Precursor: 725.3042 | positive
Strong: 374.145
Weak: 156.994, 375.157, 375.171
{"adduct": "[2M+Na]+", "formula": "C18H20F3N3O", "instrument": "Bruker timsTOF Pro 2", "collision_energy": "60 eV", "ccs": "257.2"}
